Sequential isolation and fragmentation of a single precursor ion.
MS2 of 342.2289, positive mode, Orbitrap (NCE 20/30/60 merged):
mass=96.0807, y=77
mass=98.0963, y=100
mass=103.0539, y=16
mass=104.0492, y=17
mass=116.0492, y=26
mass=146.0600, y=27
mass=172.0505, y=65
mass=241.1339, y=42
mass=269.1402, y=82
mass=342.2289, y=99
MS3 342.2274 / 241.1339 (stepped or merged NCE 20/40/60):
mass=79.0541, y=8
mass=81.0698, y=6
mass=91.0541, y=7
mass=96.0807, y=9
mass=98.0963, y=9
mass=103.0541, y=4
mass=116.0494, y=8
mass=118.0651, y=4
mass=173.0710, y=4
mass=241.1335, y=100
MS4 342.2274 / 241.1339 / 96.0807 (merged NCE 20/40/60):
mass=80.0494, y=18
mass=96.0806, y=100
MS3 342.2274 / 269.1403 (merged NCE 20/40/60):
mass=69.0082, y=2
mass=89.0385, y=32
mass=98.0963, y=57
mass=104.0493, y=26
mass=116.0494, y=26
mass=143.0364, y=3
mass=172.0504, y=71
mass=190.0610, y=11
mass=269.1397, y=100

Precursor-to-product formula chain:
C19H28N5O+, minus C4H11N gives C15H17N4O+
1. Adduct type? [M+H]+
2. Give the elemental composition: C19H27N5O
3. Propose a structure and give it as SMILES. CC(C)N(C)CC1CCN(C(=O)c2n[nH]nc2-c2ccccc2)CC1
